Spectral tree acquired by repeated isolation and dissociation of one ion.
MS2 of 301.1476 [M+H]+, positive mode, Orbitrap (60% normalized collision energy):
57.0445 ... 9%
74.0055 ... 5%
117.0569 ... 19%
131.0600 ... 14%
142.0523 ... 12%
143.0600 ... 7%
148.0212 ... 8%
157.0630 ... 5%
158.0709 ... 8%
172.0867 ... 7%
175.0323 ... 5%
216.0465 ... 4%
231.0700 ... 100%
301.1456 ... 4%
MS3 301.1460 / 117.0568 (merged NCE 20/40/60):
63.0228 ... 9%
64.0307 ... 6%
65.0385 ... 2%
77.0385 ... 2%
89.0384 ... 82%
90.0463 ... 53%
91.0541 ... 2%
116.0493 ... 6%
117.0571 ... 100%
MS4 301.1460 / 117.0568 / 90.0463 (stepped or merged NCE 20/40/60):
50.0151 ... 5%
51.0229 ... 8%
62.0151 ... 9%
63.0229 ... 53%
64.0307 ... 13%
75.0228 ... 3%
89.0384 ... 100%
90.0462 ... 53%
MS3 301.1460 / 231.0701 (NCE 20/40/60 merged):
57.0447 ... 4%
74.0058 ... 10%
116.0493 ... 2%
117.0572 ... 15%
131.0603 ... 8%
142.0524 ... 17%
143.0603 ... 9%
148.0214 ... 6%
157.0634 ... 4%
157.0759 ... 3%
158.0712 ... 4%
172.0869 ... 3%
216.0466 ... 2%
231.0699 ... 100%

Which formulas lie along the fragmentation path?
C16H21N4S+, minus C8H14N3S gives C8H7N+, minus CHN gives C7H6+
C16H21N4S+, minus C5H10 gives C11H11N4S+
1. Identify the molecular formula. C16H20N4S
2. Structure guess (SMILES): CC(C)CCSc1nnc(-c2c[nH]c3ccccc23)n1C
